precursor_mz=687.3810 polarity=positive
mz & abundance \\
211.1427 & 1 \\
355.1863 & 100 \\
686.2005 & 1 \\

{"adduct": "[2M+Na]+", "formula": "C16H24N6O2", "rdbe": "8", "smiles": "CCN(CC)C(=O)N1CCC(c2nc(-c3nccn3C)no2)CC1", "instrument": "Bruker timsTOF Pro 2", "collision_energy": "20/40/60 eV combined", "ccs": "238.6"}
